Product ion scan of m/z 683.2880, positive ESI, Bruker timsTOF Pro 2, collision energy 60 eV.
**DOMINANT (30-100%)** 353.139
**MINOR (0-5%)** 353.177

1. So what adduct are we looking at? [2M+Na]+
2. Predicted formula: C17H19FN4O2
